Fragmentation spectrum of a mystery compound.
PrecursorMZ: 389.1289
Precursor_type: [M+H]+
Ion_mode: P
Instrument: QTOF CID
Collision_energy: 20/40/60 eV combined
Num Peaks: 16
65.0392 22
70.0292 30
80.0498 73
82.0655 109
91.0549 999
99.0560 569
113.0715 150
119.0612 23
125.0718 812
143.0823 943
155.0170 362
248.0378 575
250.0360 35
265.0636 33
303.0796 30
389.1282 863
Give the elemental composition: C18H20N4O4S. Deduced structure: C1CNC(=O)N1C1CN(C(=O)c2ccn(S(=O)(=O)c3ccc(C)cc3)c2)C1.
